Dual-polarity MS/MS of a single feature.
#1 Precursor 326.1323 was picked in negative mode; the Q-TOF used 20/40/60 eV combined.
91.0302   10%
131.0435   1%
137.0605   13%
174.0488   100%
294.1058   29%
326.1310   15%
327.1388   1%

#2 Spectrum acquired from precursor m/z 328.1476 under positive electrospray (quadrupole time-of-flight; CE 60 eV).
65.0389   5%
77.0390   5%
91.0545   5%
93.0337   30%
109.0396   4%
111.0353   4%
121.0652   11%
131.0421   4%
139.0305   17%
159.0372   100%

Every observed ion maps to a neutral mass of 327.1396 from 326.1323 as [M-H]-; 327.1403 from 328.1476 as [M+H]+.
Give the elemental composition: C15H19F2N3O3. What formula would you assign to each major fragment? from the [M-H]- precursor, 294.1058 C14H14F2N3O2-; 174.0488 C6H6F2N3O-; 137.0605 C8H9O2-; 91.0302 C5H3N2-. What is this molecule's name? methyl 3-[5-(difluoromethyl)-1-methyl-1H-pyrazole-4-amido]bicyclo[2.2.1]heptane-2-carboxylate. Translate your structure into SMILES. COC(=O)C1C2CCC(C2)C1NC(=O)c1cnn(C)c1C(F)F.
